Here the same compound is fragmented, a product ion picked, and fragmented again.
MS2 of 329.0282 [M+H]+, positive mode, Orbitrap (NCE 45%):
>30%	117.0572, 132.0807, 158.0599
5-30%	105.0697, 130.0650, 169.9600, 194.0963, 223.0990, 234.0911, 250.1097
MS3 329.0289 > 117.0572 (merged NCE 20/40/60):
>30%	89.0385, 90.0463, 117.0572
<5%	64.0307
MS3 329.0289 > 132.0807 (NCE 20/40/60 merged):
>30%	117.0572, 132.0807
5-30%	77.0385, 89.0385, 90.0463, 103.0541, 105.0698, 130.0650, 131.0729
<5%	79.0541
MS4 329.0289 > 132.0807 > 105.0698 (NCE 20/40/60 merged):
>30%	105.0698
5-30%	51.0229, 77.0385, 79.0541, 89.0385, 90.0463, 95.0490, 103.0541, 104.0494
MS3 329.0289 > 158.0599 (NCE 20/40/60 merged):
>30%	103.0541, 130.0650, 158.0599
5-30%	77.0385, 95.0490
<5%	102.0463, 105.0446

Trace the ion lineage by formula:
C16H14BrN2O+ -(C8H7BrNO)-> C8H7N+
C16H14BrN2O+ -(C7H4BrNO)-> C9H10N+ -(CHN)-> C8H9+
C16H14BrN2O+ -(C6H6BrN)-> C10H8NO+
Formula	C16H13BrN2O
Smiles	Cc1ccc(C2C=NN(c3ccc(Br)cc3)C2=O)cc1
Name	2-(4-bromophenyl)-4-(4-methylphenyl)-2,4-dihydro-3H-pyrazol-3-one
